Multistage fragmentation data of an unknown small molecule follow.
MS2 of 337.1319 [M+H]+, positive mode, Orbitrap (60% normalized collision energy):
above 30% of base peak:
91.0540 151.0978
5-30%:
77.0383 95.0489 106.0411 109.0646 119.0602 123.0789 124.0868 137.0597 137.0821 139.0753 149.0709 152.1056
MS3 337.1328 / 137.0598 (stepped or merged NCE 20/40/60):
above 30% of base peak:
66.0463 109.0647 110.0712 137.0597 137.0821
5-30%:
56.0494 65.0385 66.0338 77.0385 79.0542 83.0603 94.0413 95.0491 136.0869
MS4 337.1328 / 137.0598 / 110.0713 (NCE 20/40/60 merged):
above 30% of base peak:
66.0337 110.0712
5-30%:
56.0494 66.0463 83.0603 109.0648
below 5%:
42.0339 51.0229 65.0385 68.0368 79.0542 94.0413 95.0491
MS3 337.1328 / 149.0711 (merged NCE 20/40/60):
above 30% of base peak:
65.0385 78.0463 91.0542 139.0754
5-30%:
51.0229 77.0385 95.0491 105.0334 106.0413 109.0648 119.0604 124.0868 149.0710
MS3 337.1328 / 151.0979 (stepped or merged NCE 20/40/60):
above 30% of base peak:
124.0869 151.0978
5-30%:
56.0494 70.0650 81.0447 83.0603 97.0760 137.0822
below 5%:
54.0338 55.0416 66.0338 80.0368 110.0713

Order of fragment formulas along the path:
C15H21N4O3S+, minus C8H10O3S gives C7H11N4+
1. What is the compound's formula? C15H20N4O3S
2. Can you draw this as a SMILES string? COc1ccc(S(=O)(=O)NCc2nccc(N(C)C)n2)cc1C
